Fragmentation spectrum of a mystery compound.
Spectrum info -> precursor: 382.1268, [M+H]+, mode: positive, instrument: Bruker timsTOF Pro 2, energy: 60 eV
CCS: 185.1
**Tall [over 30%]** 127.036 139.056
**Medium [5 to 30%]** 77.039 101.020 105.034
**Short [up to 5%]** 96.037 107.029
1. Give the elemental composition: C19H18F3NO4
2. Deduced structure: COc1ccc(CC(=O)N(CCC(=O)O)Cc2ccc(F)c(F)c2)cc1F
